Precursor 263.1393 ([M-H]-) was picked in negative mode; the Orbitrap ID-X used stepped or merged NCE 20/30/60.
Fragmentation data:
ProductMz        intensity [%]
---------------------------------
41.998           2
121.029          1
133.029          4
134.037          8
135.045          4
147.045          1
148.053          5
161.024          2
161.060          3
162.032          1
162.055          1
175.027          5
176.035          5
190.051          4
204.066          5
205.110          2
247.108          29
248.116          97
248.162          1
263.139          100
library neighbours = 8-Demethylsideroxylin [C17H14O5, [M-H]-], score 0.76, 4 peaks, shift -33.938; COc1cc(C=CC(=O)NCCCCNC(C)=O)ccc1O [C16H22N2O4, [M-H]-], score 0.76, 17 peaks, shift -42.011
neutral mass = 264.1474
formula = C14H20N2O3
diagnostic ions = 41.998 = cyanate
class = Phenylpropanoids and polyketides / Cinnamic acids and derivatives
np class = Alkaloids; Ornithine alkaloids; Polyamines
name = Feruloylputrescine
smiles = COc1cc(C=CC(=O)NCCCCN)ccc1O
